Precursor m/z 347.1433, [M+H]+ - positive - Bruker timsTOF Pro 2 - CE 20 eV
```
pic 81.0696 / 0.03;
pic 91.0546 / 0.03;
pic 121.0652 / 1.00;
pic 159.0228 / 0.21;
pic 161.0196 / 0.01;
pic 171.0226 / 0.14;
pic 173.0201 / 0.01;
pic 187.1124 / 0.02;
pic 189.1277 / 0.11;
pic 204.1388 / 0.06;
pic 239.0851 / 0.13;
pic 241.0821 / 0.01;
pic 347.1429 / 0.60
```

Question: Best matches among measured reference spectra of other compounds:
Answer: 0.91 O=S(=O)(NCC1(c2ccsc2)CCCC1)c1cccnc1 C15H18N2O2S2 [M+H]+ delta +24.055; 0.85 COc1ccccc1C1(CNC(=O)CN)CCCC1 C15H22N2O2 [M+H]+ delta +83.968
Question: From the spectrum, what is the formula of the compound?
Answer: C18H22N2O3S
Question: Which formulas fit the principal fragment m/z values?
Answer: 239.0851 C11H15N2O2S+, 204.1388 C13H18NO+, 189.1277 C13H17O+, 121.0652 C8H9O+, 81.0696 C6H9+
Question: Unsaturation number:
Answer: 9
Question: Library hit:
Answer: N-{[1-(2-methoxyphenyl)cyclopentyl]methyl}pyridine-3-sulfonamide
Question: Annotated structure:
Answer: COc1ccccc1C1(CNS(=O)(=O)c2cccnc2)CCCC1
